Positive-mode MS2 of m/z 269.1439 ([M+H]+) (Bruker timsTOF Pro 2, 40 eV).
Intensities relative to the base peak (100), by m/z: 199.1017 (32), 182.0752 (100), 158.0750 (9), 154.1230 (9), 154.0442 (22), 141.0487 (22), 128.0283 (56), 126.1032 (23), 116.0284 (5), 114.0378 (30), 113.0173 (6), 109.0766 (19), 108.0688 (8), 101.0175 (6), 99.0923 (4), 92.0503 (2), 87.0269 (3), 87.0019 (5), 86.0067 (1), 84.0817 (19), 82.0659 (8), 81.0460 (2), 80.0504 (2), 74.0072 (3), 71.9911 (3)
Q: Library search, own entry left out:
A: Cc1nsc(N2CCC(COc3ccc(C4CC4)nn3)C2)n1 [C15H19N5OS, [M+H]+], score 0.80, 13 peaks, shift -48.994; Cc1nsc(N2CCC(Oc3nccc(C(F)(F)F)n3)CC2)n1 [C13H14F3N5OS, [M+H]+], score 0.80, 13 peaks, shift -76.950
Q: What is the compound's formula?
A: C12H20N4OS
Q: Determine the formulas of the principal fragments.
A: 199.1017 C8H15N4S+, 182.0752 C8H12N3S+, 154.0442 C6H8N3S+, 141.0487 C6H9N2S+, 128.0283 C4H6N3S+
Q: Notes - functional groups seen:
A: amide; piperidine
Q: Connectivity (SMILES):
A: CCCC(=O)NC1CCCN(c2nc(C)ns2)C1
